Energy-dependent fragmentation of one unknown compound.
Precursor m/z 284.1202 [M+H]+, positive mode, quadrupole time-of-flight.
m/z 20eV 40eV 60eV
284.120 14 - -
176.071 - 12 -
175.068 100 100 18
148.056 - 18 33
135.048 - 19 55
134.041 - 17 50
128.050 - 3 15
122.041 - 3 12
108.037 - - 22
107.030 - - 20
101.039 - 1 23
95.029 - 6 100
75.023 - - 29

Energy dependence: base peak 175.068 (C10H8FN2+) at low CE -> 95.029 (C6H4F+) at high CE.
FRAGMENTS	175.068 C10H8FN2+, 95.029 C6H4F+, 75.023 C6H3+
FORMULA	C16H14FN3O
SMILES	Cc1ccn(Cc2ccn(-c3cccc(F)c3)n2)c(=O)c1
